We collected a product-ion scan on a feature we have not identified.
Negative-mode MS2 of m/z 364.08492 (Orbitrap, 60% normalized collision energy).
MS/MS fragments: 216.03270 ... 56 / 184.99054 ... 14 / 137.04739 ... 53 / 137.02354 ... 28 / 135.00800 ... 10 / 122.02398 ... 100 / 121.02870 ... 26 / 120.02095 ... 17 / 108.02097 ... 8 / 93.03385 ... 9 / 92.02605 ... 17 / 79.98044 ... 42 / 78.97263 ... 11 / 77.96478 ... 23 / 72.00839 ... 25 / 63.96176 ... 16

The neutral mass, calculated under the [M-H]- assumption, is 364.08492 + 1.0073 = 365.0922 Da.
Tolerance 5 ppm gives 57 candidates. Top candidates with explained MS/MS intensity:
C11H20N5O5PS -0.2 ppm, 100%
C12H20ClN5O4S -0.7 ppm, 100%
C10H16FN7O5S +1.2 ppm, 100%
C17H19NO6S -3.0 ppm, 100%
Coverage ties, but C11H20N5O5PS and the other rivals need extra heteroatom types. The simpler C17H19NO6S is right (-3.0 ppm; RDBE 9).
Candidate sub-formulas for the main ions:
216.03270 C8H10NO4S-, loss of C9H8O2
184.99054 C7H5O4S-, loss of C10H13NO2
121.02870 C7H5O2-, loss of C10H13NO4S
120.02095 C7H4O2-, loss of C10H14NO4S
92.02605 C6H4O-, loss of C11H14NO5S
79.98044 H2NO2S-, loss of C17H16O4
77.96478 NO2S-, loss of C17H18O4
72.00839 C2H2NO2-, loss of C15H16O4S
63.96176 O2S-, loss of C17H18NO4
Suggested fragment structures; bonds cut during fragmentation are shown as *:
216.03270 *NS(=O)(=O)c1cc(OC)ccc1OC
79.98044 *NS(*)(=O)=O
77.96478 *NS(*)(=O)=O
72.00839 *NC(*)C(=O)O
Compound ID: N-[(2,5-dimethoxyphenyl)sulfonyl]phenylalanine; molecular formula C17H19NO6S; SMILES COc1ccc(OC)c(S(=O)(=O)NC(Cc2ccccc2)C(=O)O)c1
